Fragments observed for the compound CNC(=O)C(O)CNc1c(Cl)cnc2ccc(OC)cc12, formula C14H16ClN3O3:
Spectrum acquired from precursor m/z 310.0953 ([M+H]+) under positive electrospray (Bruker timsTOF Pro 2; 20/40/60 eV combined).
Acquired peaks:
INTENSE (above 30% of base peak): m/z 221.0481 / 251.0587 / 310.0965
MODERATE (5-30%): m/z 151.0190 / 166.0299 / 178.0294 / 179.0370 / 190.0296 / 194.0337 / 207.0325 / 209.0459
FAINT (below 5%): m/z 179.0137 / 193.0296 / 206.0246
CCS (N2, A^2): 168.0
